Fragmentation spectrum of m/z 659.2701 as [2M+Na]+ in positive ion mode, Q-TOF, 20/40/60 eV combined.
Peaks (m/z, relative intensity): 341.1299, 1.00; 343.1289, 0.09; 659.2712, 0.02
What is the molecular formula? C17H22N2O2S
Unsaturation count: 8
